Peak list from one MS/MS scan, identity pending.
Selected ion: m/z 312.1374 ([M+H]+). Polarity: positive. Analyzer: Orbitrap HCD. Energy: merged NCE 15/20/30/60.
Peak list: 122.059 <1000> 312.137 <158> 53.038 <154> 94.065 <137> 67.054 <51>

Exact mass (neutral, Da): 311.1304
Annotate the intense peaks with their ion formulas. 122.059 C7H8NO+; 94.065 C6H8N+; 67.054 C5H7+; 53.038 C4H5+
The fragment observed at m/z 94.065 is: C6H8N+
Which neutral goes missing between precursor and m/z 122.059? C7H14N2O2S
What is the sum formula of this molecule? C14H21N3O3S
What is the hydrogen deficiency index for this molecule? 6
Report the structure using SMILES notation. c1(CN2CCN(S(=O)(=O)C3CC3)CC2)ccc(OC)nc1
Name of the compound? 1-(CYCLOPROPANESULFONYL)-4-[(6-METHOXYPYRIDIN-3-YL)METHYL]PIPERAZINE
